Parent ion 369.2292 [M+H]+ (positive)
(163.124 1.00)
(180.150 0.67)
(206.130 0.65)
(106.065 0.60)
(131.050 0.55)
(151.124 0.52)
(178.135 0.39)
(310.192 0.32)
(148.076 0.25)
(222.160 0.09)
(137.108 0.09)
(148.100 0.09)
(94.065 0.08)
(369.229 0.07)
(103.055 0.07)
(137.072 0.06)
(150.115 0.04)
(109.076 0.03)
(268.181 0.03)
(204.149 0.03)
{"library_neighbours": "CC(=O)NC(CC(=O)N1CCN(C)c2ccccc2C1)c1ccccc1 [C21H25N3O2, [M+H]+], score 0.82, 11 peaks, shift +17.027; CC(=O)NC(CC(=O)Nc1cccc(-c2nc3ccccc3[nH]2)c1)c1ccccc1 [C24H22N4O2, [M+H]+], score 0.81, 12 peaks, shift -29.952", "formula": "C21H28N4O2", "smiles": "CC(=O)NC(CC(=O)N1CCc2c(nc(C(C)C)n2C)C1)c1ccccc1", "instrument": "Bruker timsTOF Pro 2", "collision_energy": "40 eV", "ccs": "186.6"}
